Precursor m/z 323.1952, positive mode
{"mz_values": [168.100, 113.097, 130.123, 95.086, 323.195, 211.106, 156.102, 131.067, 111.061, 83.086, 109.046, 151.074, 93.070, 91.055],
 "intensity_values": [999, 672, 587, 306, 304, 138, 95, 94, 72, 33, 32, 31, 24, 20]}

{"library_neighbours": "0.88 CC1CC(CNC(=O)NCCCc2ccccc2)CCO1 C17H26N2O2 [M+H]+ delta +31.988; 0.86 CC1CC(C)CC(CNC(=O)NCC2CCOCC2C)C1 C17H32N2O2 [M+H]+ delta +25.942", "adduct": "[M+H]+", "formula": "C15H25F3N2O2", "fragments": "168.100 C7H13F3N+; 130.123 C7H16NO+; 113.097 C7H13O+", "smiles": "CC(NC(=O)NC1CCCC(C(F)(F)F)C1)C1CCOCC1", "instrument": "Bruker timsTOF Pro 2", "collision_energy": "stepped 20/40/60 eV", "ccs": "173.4"}
